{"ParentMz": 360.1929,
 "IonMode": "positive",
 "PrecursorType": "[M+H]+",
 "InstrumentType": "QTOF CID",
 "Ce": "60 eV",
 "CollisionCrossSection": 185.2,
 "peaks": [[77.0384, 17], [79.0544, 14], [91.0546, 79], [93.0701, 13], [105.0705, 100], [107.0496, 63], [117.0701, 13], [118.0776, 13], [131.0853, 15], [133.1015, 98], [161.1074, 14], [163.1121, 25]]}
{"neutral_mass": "359.1845", "precursor_ion": "C19H26N3O4+", "fragments": "163.1121 C11H15O+, 133.1015 C10H13+, 131.0853 C10H11+, 107.0496 C7H7O+, 105.0705 C8H9+, 91.0546 C7H7+, 79.0544 C6H7+, 77.0384 C6H5+", "diagnostic_ions": "77.0384 = phenyl", "formula": "C19H25N3O4", "rdbe": "9", "groups": "amide; benzene ring", "smiles": "Cc1cc(NC(=O)CN(C)C(=O)COc2ccc(C(C)(C)C)cc2)no1"}
